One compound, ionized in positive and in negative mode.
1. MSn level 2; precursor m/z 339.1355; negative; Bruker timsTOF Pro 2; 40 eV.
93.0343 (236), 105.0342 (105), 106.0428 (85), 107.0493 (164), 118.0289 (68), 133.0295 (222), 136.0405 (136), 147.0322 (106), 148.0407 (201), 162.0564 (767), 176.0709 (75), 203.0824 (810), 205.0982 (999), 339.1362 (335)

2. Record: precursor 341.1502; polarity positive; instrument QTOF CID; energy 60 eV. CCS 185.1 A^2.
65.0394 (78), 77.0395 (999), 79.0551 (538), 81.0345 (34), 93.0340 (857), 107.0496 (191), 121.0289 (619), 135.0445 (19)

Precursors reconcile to 340.1428 from 339.1355 as [M-H]-, 340.1429 from 341.1502 as [M+H]+.
Formula: C19H20N2O4
Fragments: from the [M-H]- precursor, 205.0982 C11H13N2O2-; 203.0824 C11H11N2O2-; 162.0564 C9H8NO2-; 133.0295 C8H5O2-; 93.0343 C6H5O-
Smiles: Oc1cccc(C(=O)N2CCN(C(=O)C3CC3c3ccco3)CC2)c1
